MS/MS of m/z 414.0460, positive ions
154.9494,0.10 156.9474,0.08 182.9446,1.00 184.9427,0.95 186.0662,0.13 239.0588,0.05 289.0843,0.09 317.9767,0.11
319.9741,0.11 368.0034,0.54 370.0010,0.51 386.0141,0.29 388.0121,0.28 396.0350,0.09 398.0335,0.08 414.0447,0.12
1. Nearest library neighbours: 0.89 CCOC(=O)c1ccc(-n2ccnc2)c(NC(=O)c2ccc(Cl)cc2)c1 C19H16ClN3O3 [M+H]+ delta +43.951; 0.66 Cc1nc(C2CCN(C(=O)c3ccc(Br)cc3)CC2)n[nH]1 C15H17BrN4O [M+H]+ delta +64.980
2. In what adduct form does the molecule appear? [M+H]+
3. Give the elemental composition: C19H16BrN3O3
4. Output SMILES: c1(-n2ccnc2)ccc(C(=O)OCC)cc1NC(=O)c1cccc(Br)c1
5. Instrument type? Bruker timsTOF Pro 2
6. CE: 40 eV
7. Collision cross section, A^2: 197.7
